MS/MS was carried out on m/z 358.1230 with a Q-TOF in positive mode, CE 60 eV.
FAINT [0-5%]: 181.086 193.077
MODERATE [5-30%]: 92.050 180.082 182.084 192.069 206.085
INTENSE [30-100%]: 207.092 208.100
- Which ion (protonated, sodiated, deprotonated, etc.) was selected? [M+H]+
- Which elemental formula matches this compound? C18H19N3O3S
- Annotated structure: Cc1ccc2nc(-c3cccc(S(=O)(=O)N4CCOCC4)c3)cn2c1
